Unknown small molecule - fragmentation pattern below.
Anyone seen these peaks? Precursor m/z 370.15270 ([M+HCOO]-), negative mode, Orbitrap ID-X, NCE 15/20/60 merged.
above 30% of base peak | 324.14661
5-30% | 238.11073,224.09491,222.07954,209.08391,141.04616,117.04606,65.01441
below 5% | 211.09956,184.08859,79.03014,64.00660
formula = C17H19N5O2
groups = alcohol, aniline nitrogen, benzene ring, pyrazole, pyrimidine
smiles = Cc1nc(NCC2(O)CCOC2)c2cnn(-c3ccccc3)c2n1
